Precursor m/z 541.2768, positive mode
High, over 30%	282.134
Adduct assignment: [2M+Na]+
Exact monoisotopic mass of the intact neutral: 259.1433
Formula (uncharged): C13H17N5O
MS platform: Bruker timsTOF Pro 2
Collision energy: 40 eV
CCS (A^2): 245.4
